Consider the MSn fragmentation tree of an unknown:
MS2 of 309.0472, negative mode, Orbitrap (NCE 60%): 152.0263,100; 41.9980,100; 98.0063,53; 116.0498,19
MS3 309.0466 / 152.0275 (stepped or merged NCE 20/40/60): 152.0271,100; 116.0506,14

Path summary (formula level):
C14H14ClN2O2S-, minus C6H7NO2S gives C8H7ClN-
Precursor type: [M-H]-
Assigned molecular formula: C14H15ClN2O2S
What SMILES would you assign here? COC(CNC(=O)Nc1cccs1)c1ccccc1Cl
